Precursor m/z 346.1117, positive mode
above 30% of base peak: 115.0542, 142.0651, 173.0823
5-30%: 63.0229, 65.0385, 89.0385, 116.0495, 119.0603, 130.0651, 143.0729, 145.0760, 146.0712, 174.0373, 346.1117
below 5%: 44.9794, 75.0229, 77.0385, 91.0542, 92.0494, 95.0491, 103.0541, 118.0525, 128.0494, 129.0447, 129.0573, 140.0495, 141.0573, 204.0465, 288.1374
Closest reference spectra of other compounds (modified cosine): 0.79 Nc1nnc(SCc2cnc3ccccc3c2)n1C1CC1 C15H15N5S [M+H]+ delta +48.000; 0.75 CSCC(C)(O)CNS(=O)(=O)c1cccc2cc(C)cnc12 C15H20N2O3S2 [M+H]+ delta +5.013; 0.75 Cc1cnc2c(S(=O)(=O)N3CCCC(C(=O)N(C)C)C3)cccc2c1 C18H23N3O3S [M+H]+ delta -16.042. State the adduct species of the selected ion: [M+H]+. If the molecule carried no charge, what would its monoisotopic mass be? 345.1048. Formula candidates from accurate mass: C10H19Cl2F2N7 (-0.8 ppm), C9H18F6N3O2P (+1.0 ppm), C19H15N5S (-1.1 ppm), C10H24ClN5O2S2 (-4.6 ppm), C10H15F4N5O4 (-4.6 ppm); 37 CHNOPSFCl formulas within 5 ppm. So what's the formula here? C19H15N5S. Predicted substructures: thioether, benzene ring, pyridine, imidazole. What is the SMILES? Cn1c2ccccc2n2c(SCc3cnc4ccccc4c3)nnc12. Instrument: Orbitrap ID-X, MSn scans merged into one pseudo-MS2. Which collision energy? NCE 20/30/40/60 merged.
